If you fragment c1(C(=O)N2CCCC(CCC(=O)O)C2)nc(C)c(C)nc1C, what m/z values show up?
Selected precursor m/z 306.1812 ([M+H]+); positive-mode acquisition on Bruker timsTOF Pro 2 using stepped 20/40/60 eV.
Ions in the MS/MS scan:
80.0500[350] C5H6N+ | 96.0813[47] C6H10N+ | 121.0764[821] C7H9N2+ | 123.0920[314] C7H11N2+ | 149.0714[464] C8H9N2O+ | 156.1017[31] C8H14NO2+ | 288.1717[56] C16H22N3O2+ | 306.1817[999] C16H24N3O3+
Ion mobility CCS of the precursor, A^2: 169.7
